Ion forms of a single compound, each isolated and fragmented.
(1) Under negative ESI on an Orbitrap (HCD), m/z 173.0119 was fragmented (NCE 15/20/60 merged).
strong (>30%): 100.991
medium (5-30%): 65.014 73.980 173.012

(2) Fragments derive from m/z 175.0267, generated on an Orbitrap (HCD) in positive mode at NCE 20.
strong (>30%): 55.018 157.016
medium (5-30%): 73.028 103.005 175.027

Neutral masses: 174.0192 from 173.0119 as [M-H]-, 174.0194 from 175.0267 as [M+H]+.
1. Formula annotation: C6H7ClN2O2
2. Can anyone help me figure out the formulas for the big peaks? from the [M-H]- precursor, 100.991 C3H2ClN2-; 65.014 C3HN2-
3. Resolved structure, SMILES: O=C(O)CCn1cc(Cl)cn1
